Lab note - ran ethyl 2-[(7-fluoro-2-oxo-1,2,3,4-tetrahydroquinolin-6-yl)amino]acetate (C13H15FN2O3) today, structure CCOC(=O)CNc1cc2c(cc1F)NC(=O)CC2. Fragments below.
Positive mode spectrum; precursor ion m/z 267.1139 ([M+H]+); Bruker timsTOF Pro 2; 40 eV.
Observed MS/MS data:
abundant (30-100%):
180.070 [C9H9FN2O+], 193.078 [C10H10FN2O+]
less abundant (5-30%):
125.064 [C7H8FN+], 137.064 [C8H8FN+], 145.076 [C9H9N2+], 151.067 [C8H8FN2+], 152.075 [C8H9FN2+], 179.062 [C9H8FN2O+]
low abundance (0-5%):
118.066 [C8H8N+], 124.056 [C7H7FN+], 131.061, 136.057 [C8H7FN+], 165.060 [C9H8FNO+], 175.067 [C10H8FN2+], 239.084 [C11H12FN2O3+]
